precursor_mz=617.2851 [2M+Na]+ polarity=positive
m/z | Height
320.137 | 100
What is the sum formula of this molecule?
C17H19N3O2
Instrument:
Bruker timsTOF Pro 2
Collision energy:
20 eV
CCS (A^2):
234.8
